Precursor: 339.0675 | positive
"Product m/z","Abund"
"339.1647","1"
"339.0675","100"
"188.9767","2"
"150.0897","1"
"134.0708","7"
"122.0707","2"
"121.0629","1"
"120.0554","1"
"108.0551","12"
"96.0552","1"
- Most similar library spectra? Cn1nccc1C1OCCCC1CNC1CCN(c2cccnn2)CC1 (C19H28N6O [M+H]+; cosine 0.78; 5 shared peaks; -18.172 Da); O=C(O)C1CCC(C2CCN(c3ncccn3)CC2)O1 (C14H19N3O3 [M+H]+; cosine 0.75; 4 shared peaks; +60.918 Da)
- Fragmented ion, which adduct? [M+H]+
- Which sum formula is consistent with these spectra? C14H15ClN4O2S
- Assign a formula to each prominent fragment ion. 134.0708 C7H8N3+, 108.0551 C5H6N3+
- Can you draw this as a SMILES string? c1nccnc1N1CC(NS(=O)(=O)c2ccc(C)c(Cl)c2)C1
- Instrument: Orbitrap ID-X
- Collision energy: NCE 20
